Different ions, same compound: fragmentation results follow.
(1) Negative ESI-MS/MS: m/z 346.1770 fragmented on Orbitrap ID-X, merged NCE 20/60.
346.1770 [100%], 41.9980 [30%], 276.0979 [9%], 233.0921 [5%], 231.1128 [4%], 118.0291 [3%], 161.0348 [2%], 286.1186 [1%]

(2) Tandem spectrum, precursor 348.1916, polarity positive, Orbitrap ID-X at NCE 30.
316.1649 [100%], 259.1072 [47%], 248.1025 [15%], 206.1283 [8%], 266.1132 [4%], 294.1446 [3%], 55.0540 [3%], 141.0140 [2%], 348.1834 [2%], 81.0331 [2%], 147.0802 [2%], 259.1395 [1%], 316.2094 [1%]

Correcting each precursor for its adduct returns 347.1843 from 346.1770 as [M-H]-; 347.1843 from 348.1916 as [M+H]+.
{"formula": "C18H25N3O4", "fragments": "from the [M+H]+ precursor, 316.1649 C17H22N3O3+, 259.1072 C14H15N2O3+, 248.1025 C12H14N3O3+", "smiles": "CCCCCn1c(=O)[nH]c2cc(C(=O)NCCCOC)ccc2c1=O"}
